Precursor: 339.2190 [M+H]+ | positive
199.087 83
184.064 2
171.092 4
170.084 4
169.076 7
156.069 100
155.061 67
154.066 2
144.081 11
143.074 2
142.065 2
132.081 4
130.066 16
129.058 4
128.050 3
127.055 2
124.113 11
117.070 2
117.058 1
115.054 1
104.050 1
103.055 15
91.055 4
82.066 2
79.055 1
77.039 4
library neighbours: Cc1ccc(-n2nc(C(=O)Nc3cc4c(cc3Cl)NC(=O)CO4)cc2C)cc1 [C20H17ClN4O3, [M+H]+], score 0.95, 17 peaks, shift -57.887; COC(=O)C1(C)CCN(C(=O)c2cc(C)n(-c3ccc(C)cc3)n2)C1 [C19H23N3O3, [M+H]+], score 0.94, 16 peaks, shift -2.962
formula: C20H26N4O
fragments: 199.087 C12H11N2O+; 156.069 C10H8N2+; 155.061 C10H7N2+
diagnostic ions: 77.039 = phenyl
name: 5-methyl-1-(4-methylphenyl)-N-[(1R,2S)-2-(piperidin-4-yl)cyclopropyl]-1H-pyrazole-3-carboxamide
smiles: Cc1ccc(-n2nc(C(=O)NC3CC3C3CCNCC3)cc2C)cc1
instrument: Bruker timsTOF Pro 2
collision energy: 60 eV
ccs: 193.8
